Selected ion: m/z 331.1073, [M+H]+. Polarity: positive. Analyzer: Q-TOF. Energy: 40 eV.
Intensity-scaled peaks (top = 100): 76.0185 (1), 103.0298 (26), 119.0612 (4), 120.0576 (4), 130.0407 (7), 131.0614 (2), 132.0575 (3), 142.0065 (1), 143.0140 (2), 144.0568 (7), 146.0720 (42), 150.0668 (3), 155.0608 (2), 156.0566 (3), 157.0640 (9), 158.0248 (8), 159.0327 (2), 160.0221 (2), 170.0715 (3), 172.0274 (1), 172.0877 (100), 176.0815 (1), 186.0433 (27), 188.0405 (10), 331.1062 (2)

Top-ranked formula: C15H15ClN6O. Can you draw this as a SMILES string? Cn1ncc(N2CCN(c3cc(C#N)ccn3)CC2)c(Cl)c1=O. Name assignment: 2-[4-(5-chloro-1-methyl-6-oxo-1,6-dihydropyridazin-4-yl)piperazin-1-yl]pyridine-4-carbonitrile.
